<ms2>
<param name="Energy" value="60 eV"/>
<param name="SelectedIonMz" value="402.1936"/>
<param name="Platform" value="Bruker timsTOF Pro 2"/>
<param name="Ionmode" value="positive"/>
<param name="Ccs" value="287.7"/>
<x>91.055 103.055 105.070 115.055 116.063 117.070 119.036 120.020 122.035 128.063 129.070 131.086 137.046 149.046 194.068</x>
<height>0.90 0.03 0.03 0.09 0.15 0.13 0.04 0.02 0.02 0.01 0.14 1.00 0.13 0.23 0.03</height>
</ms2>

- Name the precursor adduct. [M+H]+
- What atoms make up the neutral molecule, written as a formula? C23H23N5O2
- Canonical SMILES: c1ccccc1CCCC(NC(=O)Cn1[nH]cc2c(=O)ncnc1-2)c1ccccc1
- Name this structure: N-(1,4-diphenylbutyl)-2-{4-oxo-1H,2H,4H-pyrazolo[3,4-d]pyrimidin-1-yl}acetamide
